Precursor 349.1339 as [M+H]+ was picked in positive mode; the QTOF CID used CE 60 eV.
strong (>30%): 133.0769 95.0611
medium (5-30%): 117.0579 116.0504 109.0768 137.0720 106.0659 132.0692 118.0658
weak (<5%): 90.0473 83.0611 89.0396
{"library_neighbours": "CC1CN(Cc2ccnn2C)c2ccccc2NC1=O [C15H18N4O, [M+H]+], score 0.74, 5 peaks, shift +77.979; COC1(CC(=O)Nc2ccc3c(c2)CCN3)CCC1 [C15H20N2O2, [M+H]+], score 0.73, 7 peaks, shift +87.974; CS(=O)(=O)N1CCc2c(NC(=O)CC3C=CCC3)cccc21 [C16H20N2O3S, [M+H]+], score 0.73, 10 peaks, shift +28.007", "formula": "C16H20N4O3S", "smiles": "Cn1cc(CCC(=O)Nc2cccc3c2CCN3S(C)(=O)=O)cn1"}
